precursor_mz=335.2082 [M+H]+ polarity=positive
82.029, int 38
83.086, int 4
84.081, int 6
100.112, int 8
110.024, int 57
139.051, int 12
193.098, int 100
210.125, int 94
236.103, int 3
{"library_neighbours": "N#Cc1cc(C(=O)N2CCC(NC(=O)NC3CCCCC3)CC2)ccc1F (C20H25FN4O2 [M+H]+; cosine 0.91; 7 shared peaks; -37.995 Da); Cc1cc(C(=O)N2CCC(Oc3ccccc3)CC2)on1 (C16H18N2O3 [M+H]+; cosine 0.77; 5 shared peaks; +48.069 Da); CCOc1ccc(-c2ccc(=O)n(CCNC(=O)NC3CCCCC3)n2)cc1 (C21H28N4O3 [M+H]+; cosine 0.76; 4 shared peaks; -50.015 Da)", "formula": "C17H26N4O3", "smiles": "c1c(C)noc1C(=O)N1CCC(NC(=O)NC2CCCCC2)CC1", "instrument": "Bruker timsTOF Pro 2", "collision_energy": "stepped 20/40/60 eV", "ccs": "180.6"}
